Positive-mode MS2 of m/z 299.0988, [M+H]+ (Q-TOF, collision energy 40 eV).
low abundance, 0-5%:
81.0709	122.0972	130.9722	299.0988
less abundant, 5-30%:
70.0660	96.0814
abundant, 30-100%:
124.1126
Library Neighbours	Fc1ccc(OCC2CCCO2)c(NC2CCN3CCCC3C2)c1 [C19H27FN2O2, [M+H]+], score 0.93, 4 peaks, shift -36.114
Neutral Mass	298.0907
Candidate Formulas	C14H19ClN2OS (+2.9 ppm), C9H19N2O7P (-4.9 ppm), C10H17F2N2O4P (+7.1 ppm); 49 CHNOPSFCl formulas within 10 ppm
Formula	C14H19ClN2OS
Fragments	130.9722 C5H4ClS+, 124.1126 C8H14N+, 122.0972 C8H12N+, 96.0814 C6H10N+, 70.0660 C4H8N+
Diagnostic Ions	70.0660 = pyrrolinium (proline/pyrrolidine immonium)
Groups	amide, tertiary amine, piperidine, pyrrolidine, thiophene, aryl chloride
Smiles	O=C(Cc1ccc(Cl)s1)NC1CCN2CCCC2C1
